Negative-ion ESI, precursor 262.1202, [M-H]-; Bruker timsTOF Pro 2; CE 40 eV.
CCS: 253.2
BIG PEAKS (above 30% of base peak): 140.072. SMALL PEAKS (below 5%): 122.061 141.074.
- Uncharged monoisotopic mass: 263.1270
- Possible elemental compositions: C13H17N3O3 (+1.8 ppm), C10H18FN3O4 (-2.5 ppm), C11H19F2N3S (+2.7 ppm), C8H17F4N3O2 (+6.8 ppm); 11 CHNOPSFCl formulas within 10 ppm
- What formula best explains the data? C13H17N3O3
- Determine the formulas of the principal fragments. 140.072 C7H10NO2-, 122.061 C7H8NO-
- Assigned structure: Cc1cnn(CC(=O)N2C3CCC2C(C(=O)O)C3)c1
